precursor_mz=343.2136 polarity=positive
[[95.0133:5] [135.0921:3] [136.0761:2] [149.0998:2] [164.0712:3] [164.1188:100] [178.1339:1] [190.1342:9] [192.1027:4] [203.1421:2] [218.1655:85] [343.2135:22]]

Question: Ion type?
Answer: [M+H]+
Question: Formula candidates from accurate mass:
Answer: C14H29F3N4S (-0.5 ppm), C19H26N4O2 (+2.2 ppm), C14H32FN2O4P (-6.0 ppm), C16H32F2O3S (+6.7 ppm); 33 CHNOPSFCl formulas within 10 ppm
Question: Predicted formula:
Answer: C19H26N4O2
Question: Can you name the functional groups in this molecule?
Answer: amide; piperidine; furan; pyrimidine
Question: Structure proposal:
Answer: Cc1cc(N2CCC(N(C)C(=O)c3ccco3)CC2)nc(C(C)C)n1
Question: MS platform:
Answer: Bruker timsTOF Pro 2
Question: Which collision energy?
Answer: 40 eV
Question: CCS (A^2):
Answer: 190.6
